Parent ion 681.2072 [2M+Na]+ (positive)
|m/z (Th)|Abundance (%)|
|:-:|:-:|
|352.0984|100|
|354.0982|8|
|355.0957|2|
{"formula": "C18H19NO3S", "instrument": "Bruker timsTOF Pro 2", "collision_energy": "20 eV", "ccs": "252.2"}
